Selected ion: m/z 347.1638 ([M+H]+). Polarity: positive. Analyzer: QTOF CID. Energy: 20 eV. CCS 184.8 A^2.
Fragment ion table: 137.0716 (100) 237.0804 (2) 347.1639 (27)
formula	C18H23ClN4O
fragments	137.0716 C7H9N2O+
groups	amide; aniline nitrogen; benzene ring; pyrrolidine; pyrazole; aryl chloride
smiles	Cc1nn(C)c(C)c1C(=O)NCC1CCN(c2ccc(Cl)cc2)C1
